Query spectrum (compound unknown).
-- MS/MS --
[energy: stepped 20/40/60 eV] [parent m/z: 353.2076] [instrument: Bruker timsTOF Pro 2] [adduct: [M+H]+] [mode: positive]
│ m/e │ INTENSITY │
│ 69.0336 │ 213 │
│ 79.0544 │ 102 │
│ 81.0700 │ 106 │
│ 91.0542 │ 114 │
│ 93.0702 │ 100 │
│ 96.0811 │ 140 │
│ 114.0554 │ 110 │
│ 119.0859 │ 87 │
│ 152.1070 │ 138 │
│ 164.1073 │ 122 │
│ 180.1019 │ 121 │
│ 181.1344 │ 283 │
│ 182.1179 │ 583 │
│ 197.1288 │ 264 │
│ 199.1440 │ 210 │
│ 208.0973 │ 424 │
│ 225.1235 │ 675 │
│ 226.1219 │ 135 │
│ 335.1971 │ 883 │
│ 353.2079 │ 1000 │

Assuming [M+H]+, subtracting the adduct gives 353.2076 - 1.0073 = 352.2003 Da for the neutral.
Accurate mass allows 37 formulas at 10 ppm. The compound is C18H28N2O5 (+1.4 ppm, 6 rings plus double bonds).
Fragments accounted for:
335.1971 C18H27N2O4+, loss of water (H2O)
225.1235 C11H17N2O3+, loss of C7H12O2
208.0973 C11H14NO3+, loss of C7H15NO2
197.1288 C10H17N2O2+, loss of C8H12O3
182.1179 C10H16NO2+, loss of C8H13NO3
181.1344 C10H17N2O+, loss of C8H12O4
69.0336 C4H5O+, loss of C14H24N2O4
Candidate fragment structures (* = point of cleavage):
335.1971 *C(=O)C(C(=O)N1CCC(C2OCCC2C(N)=O)CC1)C1CCCC1
225.1235 *C(=O)N1CCC(C2OCCC2C(N)=O)CC1
208.0973 *C(=O)C1CCOC1C1CCN(C(*)=O)CC1
197.1288 *N1CCC(C2OCCC2C(N)=O)CC1
Correct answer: NC(=O)C1CCOC1C1CCN(C(=O)C(C(=O)O)C2CCCC2)CC1 with formula C18H28N2O5
